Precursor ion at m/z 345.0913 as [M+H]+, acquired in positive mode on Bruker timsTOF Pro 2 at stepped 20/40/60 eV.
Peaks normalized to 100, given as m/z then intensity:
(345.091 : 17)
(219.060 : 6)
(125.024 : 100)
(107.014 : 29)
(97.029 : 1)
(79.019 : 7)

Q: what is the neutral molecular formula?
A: C17H16N2O4S
Q: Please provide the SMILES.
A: CC1CCc2c(sc3ncn(Cc4cc(C(=O)O)co4)c(=O)c23)C1
